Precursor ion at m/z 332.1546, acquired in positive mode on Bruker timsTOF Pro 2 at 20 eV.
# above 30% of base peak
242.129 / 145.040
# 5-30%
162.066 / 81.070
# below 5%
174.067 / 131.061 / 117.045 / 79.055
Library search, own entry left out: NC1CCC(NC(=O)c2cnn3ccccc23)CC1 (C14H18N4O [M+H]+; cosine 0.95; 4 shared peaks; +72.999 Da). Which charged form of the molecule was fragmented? [M+H]+. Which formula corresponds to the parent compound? C16H21N5OS. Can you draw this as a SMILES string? CCSC1CCCCN(C(=O)c2cccc(-n3cnnn3)c2)C1.
